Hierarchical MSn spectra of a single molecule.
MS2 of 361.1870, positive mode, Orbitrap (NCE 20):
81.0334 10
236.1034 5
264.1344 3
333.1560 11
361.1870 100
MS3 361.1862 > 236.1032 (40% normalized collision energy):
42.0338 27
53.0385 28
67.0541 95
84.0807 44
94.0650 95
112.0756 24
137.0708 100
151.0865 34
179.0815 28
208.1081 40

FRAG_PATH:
C18H25N4O4+ -(C7H11NO)-> C11H14N3O3+
1. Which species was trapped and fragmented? [M+H]+
2. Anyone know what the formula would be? C18H24N4O4
3. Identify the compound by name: 1-(3-ETHYL-1-METHYL-2,6-DIOXO-1,2,3,6-TETRAHYDROPYRIMIDIN-4-YL)-N-[(FURAN-2-YL)METHYL]PIPERIDINE-3-CARBOXAMIDE
4. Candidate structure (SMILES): CCn1c(N2CCCC(C(=O)NCc3ccco3)C2)cc(=O)n(C)c1=O
